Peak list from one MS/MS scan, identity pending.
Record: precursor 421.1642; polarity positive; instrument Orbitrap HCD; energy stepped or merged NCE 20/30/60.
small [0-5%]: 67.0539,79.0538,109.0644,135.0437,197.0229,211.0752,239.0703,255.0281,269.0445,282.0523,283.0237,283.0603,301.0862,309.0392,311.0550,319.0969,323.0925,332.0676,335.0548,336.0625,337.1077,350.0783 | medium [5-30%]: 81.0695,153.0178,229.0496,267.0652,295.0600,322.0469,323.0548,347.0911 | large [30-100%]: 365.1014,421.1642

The [M+H]+ assignment implies a neutral mass of 421.1642 - 1.0073 = 420.1569 Da.
93 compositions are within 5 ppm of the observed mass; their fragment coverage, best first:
C25H24O6 -0.9 ppm, 99%
C23H26F2O3S -0.4 ppm, 96%
C13H25ClN10O2S -0.5 ppm, 93%
C16H26FN4O6P -1.1 ppm, 91%
Formula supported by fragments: C25H24O6, -0.9 ppm, RDBE 14.
The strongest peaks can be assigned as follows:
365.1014 C21H17O6+, loss of butene (C4H8)
347.0911 C21H15O5+, loss of C4H10O
323.0548 C18H11O6+, loss of C7H14
295.0600 C17H11O5+, loss of C8H14O
267.0652 C16H11O4+, loss of C9H14O2
Conclusion: Kuwanon A, C25H24O6, CC(C)=CCc1c(-c2ccc(O)c3c2OC(C)(C)C=C3)oc2cc(O)cc(O)c2c1=O.
Compound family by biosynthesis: Shikimates and Phenylpropanoids / Flavonoids
